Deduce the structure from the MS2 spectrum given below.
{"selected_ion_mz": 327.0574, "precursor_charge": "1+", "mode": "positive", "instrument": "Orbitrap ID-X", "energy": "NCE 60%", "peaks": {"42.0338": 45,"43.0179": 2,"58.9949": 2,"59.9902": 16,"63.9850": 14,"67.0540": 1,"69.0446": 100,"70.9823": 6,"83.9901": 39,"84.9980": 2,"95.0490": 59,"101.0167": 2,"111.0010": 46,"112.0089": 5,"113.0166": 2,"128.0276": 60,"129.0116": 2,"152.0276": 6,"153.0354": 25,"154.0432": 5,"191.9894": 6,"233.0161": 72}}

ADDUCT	[M+H]+
FORMULA	C12H14N4O3S2
SMILES	Cc1ccc(CNS(=O)(=O)c2c(C)nc3sc(C)nn23)o1
NAME	2,6-DIMETHYL-N-[(5-METHYLFURAN-2-YL)METHYL]IMIDAZO[2,1-B][1,3,4]THIADIAZOLE-5-SULFONAMIDE
